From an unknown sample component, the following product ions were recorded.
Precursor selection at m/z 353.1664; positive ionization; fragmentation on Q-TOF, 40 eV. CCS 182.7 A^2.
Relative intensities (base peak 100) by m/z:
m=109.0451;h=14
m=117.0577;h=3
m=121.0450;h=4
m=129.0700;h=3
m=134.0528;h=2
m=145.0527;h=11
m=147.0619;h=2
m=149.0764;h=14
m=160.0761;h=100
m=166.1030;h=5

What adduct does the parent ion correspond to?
[M+H]+
Composition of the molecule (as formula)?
C21H21FN2O2
Groups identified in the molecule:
amide, methoxy, benzene ring, indole, aryl fluoride
Write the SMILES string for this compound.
c1(C2(CNC(=O)Cc3c[nH]c4ccc(OC)cc34)CC2)cccc(F)c1
